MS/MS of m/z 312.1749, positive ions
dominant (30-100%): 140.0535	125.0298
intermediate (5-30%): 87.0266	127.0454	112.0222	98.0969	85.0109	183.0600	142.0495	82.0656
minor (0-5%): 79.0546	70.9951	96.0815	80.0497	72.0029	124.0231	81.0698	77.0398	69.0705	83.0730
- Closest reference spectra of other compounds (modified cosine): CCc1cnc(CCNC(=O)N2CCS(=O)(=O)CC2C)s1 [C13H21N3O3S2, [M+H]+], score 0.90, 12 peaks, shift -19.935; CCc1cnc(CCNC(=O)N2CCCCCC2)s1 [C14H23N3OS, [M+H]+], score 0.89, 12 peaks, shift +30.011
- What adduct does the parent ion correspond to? [M+H]+
- Give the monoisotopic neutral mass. 311.1667
- Formula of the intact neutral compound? C15H25N3O2S
- Formula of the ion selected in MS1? C15H26N3O2S+
- Assign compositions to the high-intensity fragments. 183.0600 C8H11N2OS+; 140.0535 C7H10NS+; 127.0454 C6H9NS+; 125.0298 C6H7NS+; 112.0222 C5H6NS+; 98.0969 C6H12N+; 82.0656 C5H8N+; 79.0546 C6H7+
- Loss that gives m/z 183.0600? C7H15NO
- Structure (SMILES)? CCc1cnc(CCNC(=O)N2CCC(C)C(OC)C2)s1
- Instrument: Bruker timsTOF Pro 2
- Which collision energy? 60 eV
- CCS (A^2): 174.8
